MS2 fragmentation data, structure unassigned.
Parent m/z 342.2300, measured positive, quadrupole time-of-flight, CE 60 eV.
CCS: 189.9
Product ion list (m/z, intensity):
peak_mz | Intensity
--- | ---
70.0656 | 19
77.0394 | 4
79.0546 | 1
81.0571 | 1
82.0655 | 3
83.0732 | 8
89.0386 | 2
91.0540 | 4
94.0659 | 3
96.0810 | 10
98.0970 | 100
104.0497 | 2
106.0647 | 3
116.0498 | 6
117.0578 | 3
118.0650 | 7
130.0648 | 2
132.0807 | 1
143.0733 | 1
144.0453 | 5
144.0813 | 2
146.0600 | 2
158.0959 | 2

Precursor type [M+H]+; M(neutral) = 342.2300 - 1.0073 = 341.2227 Da.
10 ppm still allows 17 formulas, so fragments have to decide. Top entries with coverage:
C16H28FN5O2 +0.1 ppm, 94%
C17H32N3O2P -1.4 ppm, 90%
C19H27N5O +3.4 ppm, 100%
C19H35NS2 +4.8 ppm, 82%
C16H31N5OS -6.5 ppm, 89%
Top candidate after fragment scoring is C19H27N5O at +3.4 ppm with RDBE 9.
What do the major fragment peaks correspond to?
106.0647 C7H8N+, loss of C12H20N4O
98.0970 C6H12N+, loss of C13H16N4O
96.0810 C6H10N+, loss of C13H18N4O
94.0659 C6H8N+, loss of C13H20N4O
83.0732 C5H9N+, loss of C14H19N4O
77.0394 C6H5+, loss of C13H23N5O; phenyl
70.0656 C4H8N+, loss of C15H20N4O
Interpreted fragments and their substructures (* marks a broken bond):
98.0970 *C1CCN(C)CC1
96.0810 *C1CCN(C)CC1
83.0732 *C1CCN(*)CC1
77.0394 *c1ccccc1
Final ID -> C1CC(N(CC(C)C)C(=O)c2cn(-c3ccccc3)nn2)CCN1C | C19H27N5O
